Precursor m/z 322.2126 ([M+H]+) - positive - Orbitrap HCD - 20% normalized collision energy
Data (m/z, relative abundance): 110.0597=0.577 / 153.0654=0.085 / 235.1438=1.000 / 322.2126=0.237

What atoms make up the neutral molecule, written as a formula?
C17H27N3O3
Structure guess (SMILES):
O=C(NCC(c1ccco1)N1CCOCC1)NC1CCCCC1
